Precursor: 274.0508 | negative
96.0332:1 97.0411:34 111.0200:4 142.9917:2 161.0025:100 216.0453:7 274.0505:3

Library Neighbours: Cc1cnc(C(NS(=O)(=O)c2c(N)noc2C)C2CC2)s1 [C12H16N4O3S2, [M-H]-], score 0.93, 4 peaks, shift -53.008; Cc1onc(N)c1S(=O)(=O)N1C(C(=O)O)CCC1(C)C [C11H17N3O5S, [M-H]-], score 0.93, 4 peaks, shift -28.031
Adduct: [M-H]-
Formula: C9H13N3O5S
Smiles: C=CCN(CC(=O)O)S(=O)(=O)c1c(N)noc1C
Instrument: Bruker timsTOF Pro 2
Collision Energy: stepped 20/40/60 eV
Ccs: 219.9
